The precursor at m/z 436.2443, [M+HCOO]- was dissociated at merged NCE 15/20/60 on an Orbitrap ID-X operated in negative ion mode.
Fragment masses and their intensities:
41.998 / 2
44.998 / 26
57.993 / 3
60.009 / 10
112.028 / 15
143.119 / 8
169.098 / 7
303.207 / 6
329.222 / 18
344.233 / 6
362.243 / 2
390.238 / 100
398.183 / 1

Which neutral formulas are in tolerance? C16H33F4N3O3 (+0.7 ppm), C12H32F3N9S (+1.9 ppm), C21H33N3O4 (-2.6 ppm); 16 CHNOPSFCl formulas within 5 ppm. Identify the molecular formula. C21H33N3O4. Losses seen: CH2O2 (formic acid from the adduct) to 390.238. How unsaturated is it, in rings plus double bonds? 7. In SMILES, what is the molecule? c1ccccc1CCCC(C(=O)NC(C(=O)NC)C(C)(C)C)C(C)N(O)C=O.
